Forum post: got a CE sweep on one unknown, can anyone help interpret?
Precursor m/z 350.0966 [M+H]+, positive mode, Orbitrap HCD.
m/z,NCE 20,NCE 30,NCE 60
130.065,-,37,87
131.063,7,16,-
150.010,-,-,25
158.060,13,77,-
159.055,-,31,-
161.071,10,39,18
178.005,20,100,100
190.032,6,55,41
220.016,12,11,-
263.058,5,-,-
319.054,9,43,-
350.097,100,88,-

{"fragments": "319.054 C18H11N2O2S+, 190.032 C10H8NOS+, 161.071 C9H9N2O+, 159.055 C9H7N2O+, 158.060 C10H8NO+, 130.065 C9H8N+", "formula": "C19H15N3O2S", "smiles": "Cn1c(SCc2cc(=O)[nH]c3ccccc23)nc2ccccc2c1=O"}
